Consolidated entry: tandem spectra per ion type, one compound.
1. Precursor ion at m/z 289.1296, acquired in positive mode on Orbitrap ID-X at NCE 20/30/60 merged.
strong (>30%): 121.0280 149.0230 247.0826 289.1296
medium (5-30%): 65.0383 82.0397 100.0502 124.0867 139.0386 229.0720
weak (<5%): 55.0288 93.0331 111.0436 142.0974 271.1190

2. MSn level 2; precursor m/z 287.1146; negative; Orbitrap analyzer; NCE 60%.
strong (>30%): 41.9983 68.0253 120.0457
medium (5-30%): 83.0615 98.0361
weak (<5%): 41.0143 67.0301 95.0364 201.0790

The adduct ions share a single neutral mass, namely 288.1223 from 289.1296 as [M+H]+; 288.1219 from 287.1146 as [M-H]-.
Q: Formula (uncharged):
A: C14H16N4O3
Q: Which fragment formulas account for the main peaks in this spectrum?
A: from the [M-H]- precursor, 201.0790 C10H9N4O-, 120.0457 C7H6NO-, 95.0364 C3H3N4-, 68.0253 C2H2N3-, 41.9983 CNO-
Q: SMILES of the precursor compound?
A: CC(C)n1ncnc1CNC(=O)c1cccc(C(=O)O)c1
